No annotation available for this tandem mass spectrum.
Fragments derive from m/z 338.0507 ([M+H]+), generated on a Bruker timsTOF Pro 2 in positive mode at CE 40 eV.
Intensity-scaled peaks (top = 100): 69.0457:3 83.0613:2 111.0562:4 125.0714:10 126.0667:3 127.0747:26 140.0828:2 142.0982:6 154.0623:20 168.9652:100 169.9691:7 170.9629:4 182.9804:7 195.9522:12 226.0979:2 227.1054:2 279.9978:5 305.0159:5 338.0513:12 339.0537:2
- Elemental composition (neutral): C14H16BrN3O2
- Structural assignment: COc1c(NC(=O)Cc2ccc(Br)cc2)c(C)nn1C
